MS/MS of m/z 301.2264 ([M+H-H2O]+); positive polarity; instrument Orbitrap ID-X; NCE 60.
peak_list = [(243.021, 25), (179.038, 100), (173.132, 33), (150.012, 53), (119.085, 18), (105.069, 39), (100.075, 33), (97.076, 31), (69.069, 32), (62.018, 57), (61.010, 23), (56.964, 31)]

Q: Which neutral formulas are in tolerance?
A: C14H31ClN6 (-0.6 ppm), C19H30N2O2 (-3.3 ppm), C17H29F3N2 (+4.4 ppm); 4 CHNOPSFCl formulas within 5 ppm
Q: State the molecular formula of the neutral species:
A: C19H30N2O2
Q: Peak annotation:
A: 173.132 C13H17+; 105.069 C8H9+; 100.075 C5H10NO+
Q: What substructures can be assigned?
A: alcohol, tertiary amine, benzene ring, piperazine
Q: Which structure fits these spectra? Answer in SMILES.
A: OCCN1CCN(CC(O)c2ccc(C3CCCC3)cc2)CC1
